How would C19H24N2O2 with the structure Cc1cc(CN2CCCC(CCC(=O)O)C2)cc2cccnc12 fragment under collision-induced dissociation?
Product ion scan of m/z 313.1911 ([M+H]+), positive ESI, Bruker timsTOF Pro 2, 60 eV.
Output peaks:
mz 156.081 intensity 100
mz 154.066 intensity 50
mz 128.059 intensity 28
mz 117.058 intensity 15
mz 141.058 intensity 14
mz 129.068 intensity 10
mz 130.066 intensity 10
mz 127.055 intensity 9
mz 78.035 intensity 2
Collision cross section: 179.0
